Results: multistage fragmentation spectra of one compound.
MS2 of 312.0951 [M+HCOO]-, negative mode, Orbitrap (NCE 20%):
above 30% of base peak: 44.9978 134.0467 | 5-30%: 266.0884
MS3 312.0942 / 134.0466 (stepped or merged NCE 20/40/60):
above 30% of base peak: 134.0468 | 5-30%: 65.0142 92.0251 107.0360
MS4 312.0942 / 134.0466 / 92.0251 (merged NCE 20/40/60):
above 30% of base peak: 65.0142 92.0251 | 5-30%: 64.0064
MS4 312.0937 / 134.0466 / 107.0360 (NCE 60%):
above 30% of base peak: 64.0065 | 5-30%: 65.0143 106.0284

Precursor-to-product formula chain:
C11H14N5O6-, minus C6H10O6 gives C5H4N5-, minus CH2N2 gives C4H2N3-
C11H14N5O6-, minus C6H10O6 gives C5H4N5-, minus CHN gives C4H3N4-
Question: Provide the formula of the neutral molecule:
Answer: C10H13N5O4
Question: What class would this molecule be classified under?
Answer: Nucleosides, nucleotides, and analogues > Purine nucleosides
Question: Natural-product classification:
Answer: Carbohydrates; Nucleosides
Question: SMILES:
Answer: Nc1ncnc2c1ncn2C1OC(CO)C(O)C1O
Question: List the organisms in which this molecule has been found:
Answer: Crocus sativus, Ophiocordyceps sinensis, among others
